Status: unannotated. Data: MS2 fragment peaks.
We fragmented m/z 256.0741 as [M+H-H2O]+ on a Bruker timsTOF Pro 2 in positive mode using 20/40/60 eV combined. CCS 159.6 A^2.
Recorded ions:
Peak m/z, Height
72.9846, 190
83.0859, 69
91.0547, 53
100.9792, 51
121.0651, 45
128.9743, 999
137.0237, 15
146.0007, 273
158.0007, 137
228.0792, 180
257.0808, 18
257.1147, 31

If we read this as [M+H-H2O]+, the neutral should be 256.0741 + 17.0033 = 273.0774 Da.
Mass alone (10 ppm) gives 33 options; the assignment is C12H16ClNO4, error +2.2 ppm, RDBE 5.
Annotated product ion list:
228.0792 C11H15ClNO2+, loss of carbon monoxide (CO)
158.0007 C6H5ClNO2+, loss of C6H10O
146.0007 C5H5ClNO2+, loss of C7H10O
128.9743 C5H2ClO2+, loss of C7H13NO
91.0547 C7H7+, loss of C5H8ClNO3
83.0859 C6H11+, loss of C6H4ClNO3
72.9846 C3H2Cl+, loss of C9H13NO3
Spectrum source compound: CCC(CC)(CNC(=O)c1ccc(Cl)o1)C(=O)O, C12H16ClNO4.
